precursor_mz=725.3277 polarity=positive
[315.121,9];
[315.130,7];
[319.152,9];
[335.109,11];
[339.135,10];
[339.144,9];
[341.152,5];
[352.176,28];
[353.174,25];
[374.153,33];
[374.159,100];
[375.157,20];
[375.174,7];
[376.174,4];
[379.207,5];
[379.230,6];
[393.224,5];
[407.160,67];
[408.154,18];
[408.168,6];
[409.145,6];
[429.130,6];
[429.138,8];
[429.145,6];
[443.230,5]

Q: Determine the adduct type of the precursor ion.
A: [2M+Na]+
Q: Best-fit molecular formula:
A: C19H21N5O2
Q: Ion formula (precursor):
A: C38H42N10NaO4+
Q: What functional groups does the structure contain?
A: amide; methoxy; benzene ring; pyrrolidine
Q: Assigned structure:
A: COC1CN(C(=O)c2c[nH]cc2-c2ccccc2)CC1c1cn(C)nn1
Q: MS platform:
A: Bruker timsTOF Pro 2
Q: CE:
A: 20 eV
Q: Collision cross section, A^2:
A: 264.0
